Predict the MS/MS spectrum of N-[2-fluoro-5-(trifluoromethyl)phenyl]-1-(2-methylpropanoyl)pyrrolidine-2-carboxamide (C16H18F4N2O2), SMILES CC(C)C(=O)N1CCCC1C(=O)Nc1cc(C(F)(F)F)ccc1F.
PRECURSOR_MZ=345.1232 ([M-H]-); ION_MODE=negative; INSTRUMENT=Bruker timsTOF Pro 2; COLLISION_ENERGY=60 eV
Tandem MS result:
- 98.0036=0.478
- 118.0093=0.154 [C7HFN-]
- 138.0152=0.052 [C7H2F2N-]
- 146.0047=0.971
- 155.0178=0.023
- 156.0263=0.043
- 159.0056=0.047
- 166.0108=1.000 [C8H2F2NO-]
- 175.0251=0.208
- 186.0175=0.706 [C8H3F3NO-]
- 200.0218=0.032
- 224.0349=0.025
Collision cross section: 176.8
